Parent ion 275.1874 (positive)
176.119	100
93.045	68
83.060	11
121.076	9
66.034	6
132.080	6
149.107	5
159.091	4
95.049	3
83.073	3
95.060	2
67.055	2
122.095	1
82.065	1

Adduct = [M+H]+
Formula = C15H22N4O
Fragments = 176.119 C10H14N3+, 132.080 C9H10N+, 121.076 C7H9N2+, 93.045 C5H5N2+, 66.034 C4H4N+
Name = N-(cyclopropylmethyl)-1-{[(pyrimidin-5-yl)methyl]amino}cyclopentane-1-carboxamide
Smiles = O=C(NCC1CC1)C1(NCc2cncnc2)CCCC1
Instrument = Bruker timsTOF Pro 2
Collision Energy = 40 eV
Ccs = 171.2
